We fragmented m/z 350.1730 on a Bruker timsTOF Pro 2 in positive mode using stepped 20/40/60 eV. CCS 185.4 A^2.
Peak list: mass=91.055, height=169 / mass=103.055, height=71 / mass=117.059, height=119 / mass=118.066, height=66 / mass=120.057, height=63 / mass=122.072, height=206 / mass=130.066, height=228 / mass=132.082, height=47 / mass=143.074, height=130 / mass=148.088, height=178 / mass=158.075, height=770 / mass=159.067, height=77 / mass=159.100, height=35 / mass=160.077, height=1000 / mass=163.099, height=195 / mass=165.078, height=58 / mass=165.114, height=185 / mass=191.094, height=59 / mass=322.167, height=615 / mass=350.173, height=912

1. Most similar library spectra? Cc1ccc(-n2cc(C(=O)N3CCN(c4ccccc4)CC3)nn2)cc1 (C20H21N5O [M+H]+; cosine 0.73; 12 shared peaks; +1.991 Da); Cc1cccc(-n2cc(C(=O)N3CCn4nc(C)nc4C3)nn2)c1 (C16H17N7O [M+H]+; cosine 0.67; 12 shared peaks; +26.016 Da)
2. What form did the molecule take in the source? [M+H]+
3. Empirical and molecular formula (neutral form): C18H19N7O
4. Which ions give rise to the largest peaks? 165.114 C8H13N4+, 163.099 C8H11N4+, 122.072 C6H8N3+
5. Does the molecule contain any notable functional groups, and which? amide, benzene ring, piperazine
6. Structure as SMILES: C(=O)(c1cn(-c2ccc(C)cc2)nn1)N1CCN(c2cccnn2)CC1
